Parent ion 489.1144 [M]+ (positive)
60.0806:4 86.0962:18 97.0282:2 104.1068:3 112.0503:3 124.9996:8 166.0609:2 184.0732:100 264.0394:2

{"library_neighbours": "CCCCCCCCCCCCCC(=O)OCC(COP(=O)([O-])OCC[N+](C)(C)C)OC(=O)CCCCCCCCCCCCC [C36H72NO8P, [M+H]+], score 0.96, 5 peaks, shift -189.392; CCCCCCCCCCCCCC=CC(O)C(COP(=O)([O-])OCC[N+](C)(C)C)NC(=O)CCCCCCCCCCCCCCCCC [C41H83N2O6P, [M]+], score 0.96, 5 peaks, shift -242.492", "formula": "C14H27N4O11P2+", "fragments": "184.0732 C5H15NO4P+, 124.9996 C2H6O4P+, 112.0503 C4H6N3O+, 86.0962 C5H12N+, 60.0806 C3H10N+", "class": "Nucleosides, nucleotides, and analogues > Pyrimidine nucleotides > Pyrimidine ribonucleotides", "name": "CDP-choline", "smiles": "C[N+](C)(C)CCOP(=O)(O)OP(=O)(O)OCC1OC(n2ccc(N)nc2=O)C(O)C1O", "reported_from": "Homo sapiens, Caenorhabditis elegans", "instrument": "Orbitrap ID-X", "collision_energy": "NCE 60"}
